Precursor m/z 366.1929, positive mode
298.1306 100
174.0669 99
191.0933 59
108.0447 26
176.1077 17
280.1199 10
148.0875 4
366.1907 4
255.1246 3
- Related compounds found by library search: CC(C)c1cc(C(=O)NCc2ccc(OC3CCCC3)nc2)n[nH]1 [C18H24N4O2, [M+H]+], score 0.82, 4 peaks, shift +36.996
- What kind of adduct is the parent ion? [M+H]+
- Candidate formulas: C20H23N5O2 (+1.2 ppm), C17H33ClNO3P (-8.3 ppm), C10H26F3N7O2S (+9.7 ppm); 42 CHNOPSFCl formulas within 10 ppm
- What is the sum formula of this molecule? C20H23N5O2
- Give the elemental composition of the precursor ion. C20H24N5O2+
- Write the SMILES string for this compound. Cc1cc(C)n2ncc(C(=O)NCc3cccnc3OC3CCCC3)c2n1
- MS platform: Bruker timsTOF Pro 2
- Which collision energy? 20 eV
- Collision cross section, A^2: 190.6
